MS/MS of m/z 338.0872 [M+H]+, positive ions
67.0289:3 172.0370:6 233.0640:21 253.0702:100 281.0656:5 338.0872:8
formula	C14H10F3N5O2
name	Walrycin B
smiles	Cn1nc(-c2ccc(C(F)(F)F)cc2)nc2c(=O)n(C)c(=O)nc1-2
instrument	Orbitrap ID-X
collision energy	NCE 45
